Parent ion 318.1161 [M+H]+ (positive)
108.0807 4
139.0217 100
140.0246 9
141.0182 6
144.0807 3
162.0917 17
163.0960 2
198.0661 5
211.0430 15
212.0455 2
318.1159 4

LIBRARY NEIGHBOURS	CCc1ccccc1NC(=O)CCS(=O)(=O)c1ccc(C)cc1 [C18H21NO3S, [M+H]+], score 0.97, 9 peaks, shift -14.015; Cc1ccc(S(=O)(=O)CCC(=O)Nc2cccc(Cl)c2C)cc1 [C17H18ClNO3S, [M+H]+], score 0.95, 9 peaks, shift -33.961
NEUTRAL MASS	317.1086
CANDIDATE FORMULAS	C17H19NO3S (+0.8 ppm), C11H20N5O2PS (+4.1 ppm), C13H18F2N3O2P (-5.2 ppm), C9H24ClN5OS2 (-7.1 ppm), C11H24ClNO5S (+7.7 ppm); 49 CHNOPSFCl formulas within 10 ppm
FORMULA	C17H19NO3S
FRAGMENTS	211.0430 C10H11O3S+, 162.0917 C10H12NO+, 144.0807 C10H10N+, 139.0217 C7H7OS+, 108.0807 C7H10N+
RDBE	9
SMILES	Cc1ccc(S(=O)(=O)CCC(=O)Nc2ccccc2C)cc1
INSTRUMENT	Bruker timsTOF Pro 2
COLLISION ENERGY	20 eV
CCS	175.6
